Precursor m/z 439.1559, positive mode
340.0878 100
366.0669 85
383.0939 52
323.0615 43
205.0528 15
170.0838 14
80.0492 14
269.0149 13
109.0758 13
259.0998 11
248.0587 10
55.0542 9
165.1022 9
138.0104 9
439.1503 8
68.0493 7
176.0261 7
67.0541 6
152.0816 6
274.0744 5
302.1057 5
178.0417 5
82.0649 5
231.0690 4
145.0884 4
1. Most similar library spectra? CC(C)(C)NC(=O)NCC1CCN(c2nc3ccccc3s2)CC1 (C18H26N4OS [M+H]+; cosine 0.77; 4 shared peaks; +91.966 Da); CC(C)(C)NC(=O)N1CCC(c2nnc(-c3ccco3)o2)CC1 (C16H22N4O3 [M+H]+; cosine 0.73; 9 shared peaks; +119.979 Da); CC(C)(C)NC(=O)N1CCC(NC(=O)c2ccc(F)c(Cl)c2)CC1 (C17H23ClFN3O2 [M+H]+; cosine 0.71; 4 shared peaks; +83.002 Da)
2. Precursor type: [M+H]+
3. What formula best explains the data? C20H27ClN4O3S
4. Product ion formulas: 383.0939 C16H20ClN4O3S+; 366.0669 C16H17ClN3O3S+; 340.0878 C15H19ClN3O2S+; 323.0615 C15H16ClN2O2S+; 205.0528 C11H10ClN2+
5. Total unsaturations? 9
6. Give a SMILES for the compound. CC1=C(c2ccc(Cl)cc2)S(=O)(=O)N=C1N1CCC(NC(=O)NC(C)(C)C)CC1
7. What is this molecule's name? 1-{1-[5-(4-CHLOROPHENYL)-4-METHYL-1,1-DIOXIDO-3-ISOTHIAZOLYL]-4-PIPERIDINYL}-3-(2-METHYL-2-PROPANYL)UREA
8. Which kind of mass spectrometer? Orbitrap ID-X, MSn scans merged into one pseudo-MS2
9. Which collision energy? stepped or merged NCE 15/20/40/60
